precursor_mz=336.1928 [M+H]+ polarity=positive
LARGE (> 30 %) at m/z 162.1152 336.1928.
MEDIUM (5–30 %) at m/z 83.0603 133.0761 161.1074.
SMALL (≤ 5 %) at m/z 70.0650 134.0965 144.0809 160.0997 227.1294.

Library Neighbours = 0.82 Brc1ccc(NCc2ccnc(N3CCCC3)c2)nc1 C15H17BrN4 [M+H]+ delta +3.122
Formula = C18H21N7
Smiles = Cc1nccn1-c1cc(NCc2ccnc(N3CCCC3)c2)ncn1
Instrument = Orbitrap ID-X
Collision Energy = stepped or merged NCE 20/60
